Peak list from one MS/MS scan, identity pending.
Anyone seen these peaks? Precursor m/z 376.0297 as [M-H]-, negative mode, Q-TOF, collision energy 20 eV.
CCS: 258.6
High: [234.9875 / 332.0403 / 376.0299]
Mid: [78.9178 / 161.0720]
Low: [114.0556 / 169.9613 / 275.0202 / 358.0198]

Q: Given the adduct [M-H]-, what is the neutral mass? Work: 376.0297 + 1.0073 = 377.0370 Da.
The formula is C16H16BrN3O3 (-1.4 ppm, RDBE 10).
Proposed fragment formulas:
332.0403 C15H15BrN3O-, loss of carbon dioxide (CO2)
234.9875 C10H8BrN2-, loss of C6H7NO3
161.0720 C9H9N2O-, loss of C7H6BrNO2
78.9178 Br-, loss of C16H15N3O3; bromide
Structure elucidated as Cc1c(C(=O)N(CC(=O)O)C2CC2)cnn1-c1ccc(Br)cc1; its formula is C16H16BrN3O3.
